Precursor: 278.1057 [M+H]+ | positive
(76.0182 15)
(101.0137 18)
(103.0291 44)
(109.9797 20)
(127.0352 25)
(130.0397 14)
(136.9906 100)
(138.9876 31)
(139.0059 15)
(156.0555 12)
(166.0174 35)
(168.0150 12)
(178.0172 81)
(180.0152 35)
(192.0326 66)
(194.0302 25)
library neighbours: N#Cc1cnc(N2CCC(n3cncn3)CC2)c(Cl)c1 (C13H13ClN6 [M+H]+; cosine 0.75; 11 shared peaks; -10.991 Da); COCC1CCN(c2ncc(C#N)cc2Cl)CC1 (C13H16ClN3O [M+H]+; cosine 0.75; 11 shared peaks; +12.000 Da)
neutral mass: 277.0982
formula: C14H16ClN3O
fragments: 192.0326 C9H7ClN3+, 178.0172 C8H5ClN3+, 136.9906 C6H2ClN2+
smiles: N#Cc1cnc(N(CC2CCOC2)C2CC2)c(Cl)c1
name: 5-chloro-6-{cyclopropyl[(oxolan-3-yl)methyl]amino}pyridine-3-carbonitrile
instrument: Bruker timsTOF Pro 2
collision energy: 60 eV
ccs: 160.3
